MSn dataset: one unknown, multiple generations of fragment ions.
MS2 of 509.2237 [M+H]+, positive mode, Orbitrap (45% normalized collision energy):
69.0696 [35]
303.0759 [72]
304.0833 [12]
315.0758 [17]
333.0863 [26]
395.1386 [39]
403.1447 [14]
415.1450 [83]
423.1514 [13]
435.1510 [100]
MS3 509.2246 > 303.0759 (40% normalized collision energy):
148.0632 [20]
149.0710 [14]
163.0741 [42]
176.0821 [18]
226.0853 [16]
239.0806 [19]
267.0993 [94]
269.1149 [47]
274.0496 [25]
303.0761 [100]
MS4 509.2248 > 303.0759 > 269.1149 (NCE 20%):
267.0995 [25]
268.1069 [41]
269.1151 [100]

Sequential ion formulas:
C24H32ClF2N6O2+ -(C11H20F2O)-> C13H12ClN6O+
FORMULA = C24H31ClF2N6O2
SMILES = CC1CN(c2ncc(Cl)c(Nc3ccc4c(c3)n(CCC(C)(C)O)c(=O)n4C)n2)CC(C)C1(F)F
